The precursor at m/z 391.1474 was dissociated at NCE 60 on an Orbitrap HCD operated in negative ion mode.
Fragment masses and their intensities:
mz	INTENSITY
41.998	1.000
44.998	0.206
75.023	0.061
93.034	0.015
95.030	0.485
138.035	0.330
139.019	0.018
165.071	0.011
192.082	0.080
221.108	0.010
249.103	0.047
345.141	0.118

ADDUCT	[M+HCOO]-
CANDIDATE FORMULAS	C19H20F2N2O2 (-0.3 ppm), C9H18F4N8O2 (+0.9 ppm), C14H23F5N2S (-2.9 ppm), C12H27ClN2O7 (-4.3 ppm), C14H23FN4O3S (+4.9 ppm); 34 CHNOPSFCl formulas within 5 ppm
FORMULA	C19H20F2N2O2
NEUTRAL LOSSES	CH2O2 (formic acid from the adduct) to 345.141
GROUPS	amide, benzene ring, aryl fluoride
SMILES	CC(C)(CNC(=O)c1cccc(F)c1)CNC(=O)c1cccc(F)c1
